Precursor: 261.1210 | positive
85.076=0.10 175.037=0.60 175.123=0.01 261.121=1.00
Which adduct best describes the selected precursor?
[M+H]+
Neutral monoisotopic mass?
260.1136
Provide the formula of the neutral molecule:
C12H15F3N2O
2D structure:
FC(F)(F)Oc1ccc(CN2CCNCC2)cc1
Instrument:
Orbitrap ID-X
CE:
20% (normalized)
